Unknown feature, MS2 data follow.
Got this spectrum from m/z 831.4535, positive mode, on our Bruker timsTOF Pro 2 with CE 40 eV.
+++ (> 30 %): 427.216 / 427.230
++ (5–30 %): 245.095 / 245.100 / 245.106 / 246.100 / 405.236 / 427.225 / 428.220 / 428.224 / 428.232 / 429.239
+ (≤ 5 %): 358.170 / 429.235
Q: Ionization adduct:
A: [2M+Na]+
Q: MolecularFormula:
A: C20H29FN6O2
Q: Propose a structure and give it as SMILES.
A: CN(C)C(CNC(=O)NCCCn1nc2n(c1=O)CCCC2)c1cccc(F)c1
